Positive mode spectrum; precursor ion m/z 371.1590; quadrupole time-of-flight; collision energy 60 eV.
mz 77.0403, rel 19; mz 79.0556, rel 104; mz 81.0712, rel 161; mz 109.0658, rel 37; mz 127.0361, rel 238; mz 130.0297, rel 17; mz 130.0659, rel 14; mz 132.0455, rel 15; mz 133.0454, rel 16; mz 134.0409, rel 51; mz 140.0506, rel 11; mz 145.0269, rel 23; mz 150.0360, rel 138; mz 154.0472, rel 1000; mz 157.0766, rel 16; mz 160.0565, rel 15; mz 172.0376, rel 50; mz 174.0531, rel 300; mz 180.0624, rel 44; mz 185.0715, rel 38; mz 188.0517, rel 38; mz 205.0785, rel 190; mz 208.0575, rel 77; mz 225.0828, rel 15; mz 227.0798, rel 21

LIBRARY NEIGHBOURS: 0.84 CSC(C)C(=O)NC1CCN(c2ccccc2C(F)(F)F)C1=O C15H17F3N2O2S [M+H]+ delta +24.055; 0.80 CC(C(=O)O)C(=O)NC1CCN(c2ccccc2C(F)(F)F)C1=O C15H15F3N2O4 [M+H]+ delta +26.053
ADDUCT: [M+H]+
CANDIDATE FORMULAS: C18H21F3N2O3 (+3.5 ppm), C20H28ClFOS (-4.4 ppm), C15H22N4O7 (+7.8 ppm), C18H27ClN2O2S (+9.6 ppm); 86 CHNOPSFCl formulas within 10 ppm
FORMULA: C18H21F3N2O3
FRAGMENTS: 185.0715 C11H9N2O+, 180.0624 C10H8F2N+, 174.0531 C8H7F3N+, 172.0376 C8H5F3N+, 81.0712 C6H9+
SMILES: C1CC(NC(=O)CC2(O)CCCC2)C(=O)N1c1ccccc1C(F)(F)F
